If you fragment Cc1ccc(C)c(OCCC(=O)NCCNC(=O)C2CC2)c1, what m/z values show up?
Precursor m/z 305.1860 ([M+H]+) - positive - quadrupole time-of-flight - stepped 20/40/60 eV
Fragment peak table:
305.187 19 C17H25N2O3+
287.176 6 C17H23N2O2+
237.160 14 C13H21N2O2+
220.134 25 C13H18NO2+
219.150 57 C13H19N2O+
177.092 12 C11H13O2+
135.081 20 C9H11O+
129.103 22 C6H13N2O+
123.081 2 C8H11O+
112.076 100 C6H10NO+
111.092 8 C6H11N2+
107.086 2 C8H11+
105.070 28 C8H9+
103.054 5 C8H7+
98.061 26 C5H8NO+
97.077 14 C5H9N2+
79.055 7 C6H7+
77.039 6 C6H5+
69.034 15 C4H5O+
Ion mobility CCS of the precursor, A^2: 181.7
